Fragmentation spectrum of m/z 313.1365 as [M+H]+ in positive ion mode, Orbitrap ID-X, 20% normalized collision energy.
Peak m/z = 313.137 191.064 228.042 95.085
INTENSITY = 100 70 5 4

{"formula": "C18H20N2OS", "smiles": "Cc1sc(NC(=O)C2CC3CCC2C3)nc1-c1ccccc1"}
